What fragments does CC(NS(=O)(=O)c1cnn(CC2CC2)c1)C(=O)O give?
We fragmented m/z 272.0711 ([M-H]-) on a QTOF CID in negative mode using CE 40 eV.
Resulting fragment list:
strong (>30%): 121.0773 [C7H9N2-]
medium (5-30%): 77.9658 [NO2S-] 185.0382 [C7H9N2O2S-] 200.0489 [C7H10N3O2S-]
weak (<5%): 117.9842
CCS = 156.9
